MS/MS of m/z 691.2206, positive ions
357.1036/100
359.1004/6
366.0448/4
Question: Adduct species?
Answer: [2M+Na]+
Question: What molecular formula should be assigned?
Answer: C17H19FN2O2S
Question: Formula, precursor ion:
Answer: C34H38F2N4NaO4S2+
Question: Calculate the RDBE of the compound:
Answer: 9
Question: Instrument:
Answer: Bruker timsTOF Pro 2
Question: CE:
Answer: stepped 20/40/60 eV
Question: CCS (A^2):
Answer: 248.5
